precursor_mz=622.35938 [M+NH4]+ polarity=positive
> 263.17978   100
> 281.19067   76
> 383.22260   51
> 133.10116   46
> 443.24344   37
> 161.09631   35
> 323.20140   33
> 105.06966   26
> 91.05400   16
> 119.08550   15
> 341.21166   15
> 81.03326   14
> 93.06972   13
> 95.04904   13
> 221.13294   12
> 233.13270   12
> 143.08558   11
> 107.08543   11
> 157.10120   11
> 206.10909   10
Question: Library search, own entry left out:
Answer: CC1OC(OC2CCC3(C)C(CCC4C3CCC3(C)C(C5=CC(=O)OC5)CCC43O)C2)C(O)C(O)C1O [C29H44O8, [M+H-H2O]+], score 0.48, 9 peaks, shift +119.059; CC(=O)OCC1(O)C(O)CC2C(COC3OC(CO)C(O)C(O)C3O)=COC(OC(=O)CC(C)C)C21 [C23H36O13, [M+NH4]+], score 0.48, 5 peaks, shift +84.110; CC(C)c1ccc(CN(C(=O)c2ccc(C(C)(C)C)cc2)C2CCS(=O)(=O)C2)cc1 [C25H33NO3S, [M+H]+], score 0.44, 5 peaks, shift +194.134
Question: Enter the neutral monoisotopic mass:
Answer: 604.3247
Question: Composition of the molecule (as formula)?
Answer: C33H48O10
Question: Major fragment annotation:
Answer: 443.24344 C26H35O6+; 383.22260 C24H31O4+; 161.09631 C11H13O+; 133.10116 C10H13+; 105.06966 C8H9+
Question: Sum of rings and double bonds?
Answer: 10
Question: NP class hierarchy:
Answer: Terpenoids; Diterpenoids; Taxane diterpenoids
Question: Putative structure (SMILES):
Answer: C=C1C(OC(C)=O)CCC2(C)C(OC(C)=O)C(OC(C)=O)C3=C(C)CC(OC(=O)C(C)CC)C(C(OC(C)=O)C12)C3(C)C
Question: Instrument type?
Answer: Orbitrap ID-X
Question: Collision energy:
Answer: NCE 15/20/60 merged
